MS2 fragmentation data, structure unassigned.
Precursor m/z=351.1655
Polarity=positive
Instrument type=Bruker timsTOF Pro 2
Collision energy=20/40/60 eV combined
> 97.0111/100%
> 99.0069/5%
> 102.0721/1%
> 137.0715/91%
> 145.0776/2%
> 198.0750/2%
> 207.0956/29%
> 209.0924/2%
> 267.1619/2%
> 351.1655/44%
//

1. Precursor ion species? [M+H]+
2. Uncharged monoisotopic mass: 350.1577
3. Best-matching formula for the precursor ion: C17H24FN4OS+
4. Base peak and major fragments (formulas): 137.0715 C7H9N2O+, 97.0111 C5H5S+
5. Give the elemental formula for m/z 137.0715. C7H9N2O+
6. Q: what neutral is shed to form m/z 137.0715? C10H15FN2S
7. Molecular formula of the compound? C17H23FN4OS
8. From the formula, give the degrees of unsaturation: 8
9. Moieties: amide; tertiary amine; pyrrolidine; thiophene; pyrazole
10. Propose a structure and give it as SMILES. Cc1nn(C)c(C)c1C(=O)NCC1CC(F)CN1Cc1cccs1
